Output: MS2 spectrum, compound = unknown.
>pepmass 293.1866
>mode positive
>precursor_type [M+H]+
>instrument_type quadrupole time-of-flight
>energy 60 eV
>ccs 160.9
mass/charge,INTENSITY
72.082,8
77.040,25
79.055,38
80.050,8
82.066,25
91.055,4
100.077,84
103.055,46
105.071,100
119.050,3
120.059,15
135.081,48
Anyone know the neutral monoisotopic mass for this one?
292.1787
Best-matching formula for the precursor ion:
C16H25N2O3+
Key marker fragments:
91.055 = benzyl/tropylium, 77.040 = phenyl
Assigned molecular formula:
C16H24N2O3
What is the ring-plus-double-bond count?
6
Output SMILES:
COc1ccccc1CCN(C)C(=O)C1NCCOC1C
